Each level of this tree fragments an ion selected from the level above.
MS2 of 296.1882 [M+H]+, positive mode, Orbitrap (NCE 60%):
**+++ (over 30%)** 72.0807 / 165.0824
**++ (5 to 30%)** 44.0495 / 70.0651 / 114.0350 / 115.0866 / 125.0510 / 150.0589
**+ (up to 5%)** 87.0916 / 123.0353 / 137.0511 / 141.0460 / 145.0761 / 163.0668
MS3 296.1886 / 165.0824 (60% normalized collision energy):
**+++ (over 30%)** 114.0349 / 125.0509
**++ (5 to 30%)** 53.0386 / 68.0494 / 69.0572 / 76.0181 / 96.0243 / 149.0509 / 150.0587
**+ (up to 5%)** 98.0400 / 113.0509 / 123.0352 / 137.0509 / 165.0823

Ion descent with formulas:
C14H23FN5O+, minus C5H13N3O gives C9H10FN2+
Question: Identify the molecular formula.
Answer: C14H22FN5O
Question: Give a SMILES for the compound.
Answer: CN(C)CCNC(=O)NC1CCN(c2ncccc2F)C1
